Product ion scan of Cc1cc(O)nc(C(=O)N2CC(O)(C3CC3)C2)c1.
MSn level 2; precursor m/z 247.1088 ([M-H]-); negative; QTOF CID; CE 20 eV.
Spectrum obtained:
85.0295 3 C4H5O2-
108.0457 62 C6H6NO-
122.0605 4 C7H8NO-
123.0321 5 C6H5NO2-
138.0557 18 C7H8NO2-
146.0482 4 C8H6N2O-
150.0563 13 C8H8NO2-
162.0432 3 C8H6N2O2-
163.0511 4 C8H7N2O2-
164.0581 2 C8H8N2O2-
176.0714 3 C10H10NO2-
177.0685 4 C9H9N2O2-
178.0754 5 C9H10N2O2-
179.0820 13 C9H11N2O2-
219.1138 2 C12H15N2O2-
232.0853 52 C12H12N2O3-
247.1091 100 C13H15N2O3-
